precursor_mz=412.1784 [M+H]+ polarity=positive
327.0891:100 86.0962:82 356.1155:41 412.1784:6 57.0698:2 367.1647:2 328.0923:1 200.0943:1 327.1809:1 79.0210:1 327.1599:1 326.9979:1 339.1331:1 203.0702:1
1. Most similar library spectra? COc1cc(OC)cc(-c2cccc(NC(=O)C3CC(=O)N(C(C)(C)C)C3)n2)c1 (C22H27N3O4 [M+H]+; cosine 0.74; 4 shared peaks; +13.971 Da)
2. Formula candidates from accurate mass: C22H26N3O3P (-0.1 ppm), C23H26ClN3O2 (-0.6 ppm), C11H28F3N7O2S2 (+3.2 ppm); 56 CHNOPSFCl formulas within 5 ppm
3. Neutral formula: C23H26ClN3O2
4. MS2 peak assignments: 356.1155 C19H19ClN3O2+, 327.0891 C18H16ClN2O2+, 86.0962 C5H12N+
5. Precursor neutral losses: C4H8 (butene) to 356.1155
6. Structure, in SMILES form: CC(C)(C)N1CC(c2nc3ccccc3n2CCOc2ccccc2Cl)CC1=O
7. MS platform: Orbitrap ID-X
8. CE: NCE 30
